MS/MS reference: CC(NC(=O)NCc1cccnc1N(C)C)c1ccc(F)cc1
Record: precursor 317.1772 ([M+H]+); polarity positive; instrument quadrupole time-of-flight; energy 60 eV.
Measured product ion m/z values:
77.039 [4] C6H5+
79.042 [4]
80.050 [5] C5H6N+
92.050 [100] C6H6N+
94.065 [6] C6H8N+
103.055 [9]
119.061 [5]
121.076 [6] C7H9N2+
123.061 [4] C8H8F+
123.092 [20]
135.092 [35]
